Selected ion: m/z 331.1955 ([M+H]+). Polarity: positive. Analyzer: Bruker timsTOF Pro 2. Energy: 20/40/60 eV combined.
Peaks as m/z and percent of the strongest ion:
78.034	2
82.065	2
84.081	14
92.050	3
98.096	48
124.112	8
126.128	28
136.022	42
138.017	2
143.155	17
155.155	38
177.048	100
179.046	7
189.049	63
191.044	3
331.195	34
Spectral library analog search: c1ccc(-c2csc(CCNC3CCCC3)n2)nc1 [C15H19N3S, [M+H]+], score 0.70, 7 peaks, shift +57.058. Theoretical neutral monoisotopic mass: 330.1878. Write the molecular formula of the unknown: C18H26N4S. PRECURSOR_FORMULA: C18H27N4S+. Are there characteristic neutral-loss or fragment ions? 84.081 = tetrahydropyridinium (piperidine type). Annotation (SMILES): CC(C)N1CCC(NCCc2nc(-c3ccccn3)cs2)CC1.
